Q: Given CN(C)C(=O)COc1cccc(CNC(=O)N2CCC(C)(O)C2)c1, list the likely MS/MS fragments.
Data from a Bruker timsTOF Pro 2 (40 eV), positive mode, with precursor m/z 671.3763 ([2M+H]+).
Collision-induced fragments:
84.081 (15, C5H10N+), 102.092 (100, C5H12NO+), 192.101 (6, C11H14NO2+), 318.181 (7, C17H24N3O3+), 336.190 (21, C17H26N3O4+)
